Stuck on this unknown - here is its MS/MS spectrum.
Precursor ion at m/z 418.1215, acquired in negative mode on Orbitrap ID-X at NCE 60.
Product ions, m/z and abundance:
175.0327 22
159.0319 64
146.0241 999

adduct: [M-H]-
precursor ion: C23H20N3O3S-
formula: C23H21N3O3S
smiles: c1sc(NC(=O)C(CC(C)C)N2C(=O)c3ccccc3C2=O)nc1-c1ccccc1
name: 2-(1,3-dioxo-1,3-dihydro-2H-isoindol-2-yl)-4-methyl-N-(4-phenyl-1,3-thiazol-2-yl)pentanamide
